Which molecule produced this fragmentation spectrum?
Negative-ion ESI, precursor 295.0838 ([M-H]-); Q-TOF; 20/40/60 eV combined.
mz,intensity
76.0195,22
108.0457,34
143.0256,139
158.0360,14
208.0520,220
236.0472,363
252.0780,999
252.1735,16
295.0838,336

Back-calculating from [M-H]-, 295.0838 + 1.0073 yields a neutral mass of 296.0911 Da.
Elemental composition C15H12N4O3 (+0.5 ppm, RDBE 12), picked from 41 formulas within 10 ppm.
Top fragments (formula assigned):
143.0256 C8H3N2O-, loss of C7H8N2O2
108.0457 C6H6NO-, loss of C9H5N3O2
The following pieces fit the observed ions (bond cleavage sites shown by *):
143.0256 *c1ccc(-c2nnco2)cc1
108.0457 *c1ccc(OC)nc1
Taken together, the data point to 6-methoxy-N-[4-(1,3,4-oxadiazol-2-yl)phenyl]pyridine-3-carboxamide (C15H12N4O3; COc1ccc(C(=O)Nc2ccc(-c3nnco3)cc2)cn1).
